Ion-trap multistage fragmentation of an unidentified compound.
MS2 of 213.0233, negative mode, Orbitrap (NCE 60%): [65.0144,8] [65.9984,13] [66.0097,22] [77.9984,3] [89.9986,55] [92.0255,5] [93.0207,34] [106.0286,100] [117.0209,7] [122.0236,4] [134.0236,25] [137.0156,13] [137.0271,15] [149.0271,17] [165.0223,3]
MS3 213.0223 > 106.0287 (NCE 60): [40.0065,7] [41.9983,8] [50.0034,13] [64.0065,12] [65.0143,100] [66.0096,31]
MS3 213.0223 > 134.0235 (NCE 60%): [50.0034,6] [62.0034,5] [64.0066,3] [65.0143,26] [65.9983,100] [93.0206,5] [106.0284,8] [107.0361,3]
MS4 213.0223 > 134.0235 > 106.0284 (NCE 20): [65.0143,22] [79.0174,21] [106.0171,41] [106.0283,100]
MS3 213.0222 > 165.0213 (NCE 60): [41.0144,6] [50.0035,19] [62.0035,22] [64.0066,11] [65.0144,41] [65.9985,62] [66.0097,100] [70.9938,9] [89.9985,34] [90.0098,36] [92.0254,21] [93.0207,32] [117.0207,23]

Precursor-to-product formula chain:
C7H3F2N4O2- -(C2HF2O)-> C5H2N4O- -(CO)-> C4H2N4-
C7H3F2N4O2- -(CHFO)-> C6H2FN4O-
{"adduct": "[M-H]-", "formula": "C7H4F2N4O2", "smiles": "O=C(O)c1cnc2ncnn2c1C(F)F"}
